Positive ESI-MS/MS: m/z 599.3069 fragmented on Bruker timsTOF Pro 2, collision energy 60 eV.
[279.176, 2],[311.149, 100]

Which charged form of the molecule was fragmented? [2M+Na]+. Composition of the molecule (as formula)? C15H20N4O2.
